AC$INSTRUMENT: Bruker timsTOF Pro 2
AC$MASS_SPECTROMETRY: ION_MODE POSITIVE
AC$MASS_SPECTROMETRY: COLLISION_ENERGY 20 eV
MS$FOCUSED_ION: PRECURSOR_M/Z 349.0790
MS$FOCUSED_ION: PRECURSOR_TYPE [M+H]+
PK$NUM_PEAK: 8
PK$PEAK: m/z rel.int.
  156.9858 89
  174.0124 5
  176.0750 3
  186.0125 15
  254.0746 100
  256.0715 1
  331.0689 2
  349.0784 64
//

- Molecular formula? C14H18ClFN2O3S
- Major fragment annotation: 254.0746 C13H14ClFNO+; 186.0125 C8H6ClFNO+; 174.0124 C7H6ClFNO+
- Which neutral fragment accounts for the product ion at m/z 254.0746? CH5NO2S
- Proper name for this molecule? 2-chloro-4-fluoro-N-[(2-methanesulfonamidocyclopentyl)methyl]benzamide
- Deduced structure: CS(=O)(=O)NC1CCCC1CNC(=O)c1ccc(F)cc1Cl
